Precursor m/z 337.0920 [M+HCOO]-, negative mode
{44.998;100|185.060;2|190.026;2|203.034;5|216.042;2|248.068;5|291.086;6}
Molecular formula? C15H16O6
Give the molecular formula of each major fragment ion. 291.086 C15H15O6-, 248.068 C13H12O5-, 203.034 C11H7O4-, 44.998 CHO2-
Loss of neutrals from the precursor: CH2O2 (formic acid from the adduct) to 291.086
Compound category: Benzopyrans / 2-benzopyrans
Q: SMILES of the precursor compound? COc1cc(O)c2c(c1)C1=CC(O)C(O)CC1(C)OC2=O
Identify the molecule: Altenuene
Instrument: Orbitrap ID-X
CE: NCE 60%
